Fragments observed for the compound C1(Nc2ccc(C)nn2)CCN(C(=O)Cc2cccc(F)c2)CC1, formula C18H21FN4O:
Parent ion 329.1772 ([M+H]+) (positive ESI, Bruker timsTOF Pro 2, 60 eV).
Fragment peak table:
mass;norm. int.
109.0456;100
110.0720;43
84.0812;19
83.0297;11
93.0453;7
122.0720;4
148.0889;3
82.0664;2
80.0497;2
95.0617;2
Collision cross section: 168.7
